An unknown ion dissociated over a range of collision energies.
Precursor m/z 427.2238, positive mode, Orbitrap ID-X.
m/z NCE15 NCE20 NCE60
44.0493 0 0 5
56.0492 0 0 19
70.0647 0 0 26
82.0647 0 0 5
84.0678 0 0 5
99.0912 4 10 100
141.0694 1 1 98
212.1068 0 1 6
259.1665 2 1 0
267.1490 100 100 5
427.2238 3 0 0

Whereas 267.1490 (C17H19N2O+) is the most intense fragment under gentle conditions, 99.0912 (C5H11N2+) prevails under harsh ones.
So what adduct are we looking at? [M+H]+. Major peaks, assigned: 267.1490 C17H19N2O+, 141.0694 C11H9+, 99.0912 C5H11N2+, 70.0647 C4H8N+, 56.0492 C3H6N+. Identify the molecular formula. C25H26N6O. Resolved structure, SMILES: Cc1ccc(-n2nnnc2CN2CCN(C(=O)Cc3cccc4ccccc34)CC2)cc1.
